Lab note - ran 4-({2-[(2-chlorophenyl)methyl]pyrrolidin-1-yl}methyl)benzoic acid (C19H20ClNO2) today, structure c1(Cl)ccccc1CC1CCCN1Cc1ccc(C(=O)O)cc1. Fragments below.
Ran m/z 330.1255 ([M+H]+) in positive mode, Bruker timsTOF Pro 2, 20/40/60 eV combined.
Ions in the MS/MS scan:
70.0654:3 77.0386:11 79.0543:3 107.0496:81 115.0546:4 116.0621:4 125.0158:9 135.0446:90 151.0315:6 164.0713:2 175.0755:2 194.0738:13 330.1263:100
CCS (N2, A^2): 172.4
